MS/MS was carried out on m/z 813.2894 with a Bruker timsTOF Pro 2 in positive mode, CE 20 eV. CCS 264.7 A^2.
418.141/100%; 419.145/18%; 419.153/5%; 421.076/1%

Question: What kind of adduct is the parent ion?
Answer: [2M+Na]+
Question: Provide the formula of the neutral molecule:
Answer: C18H25N3O5S
Question: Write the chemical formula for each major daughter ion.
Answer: 418.141 C18H25N3NaO5S+
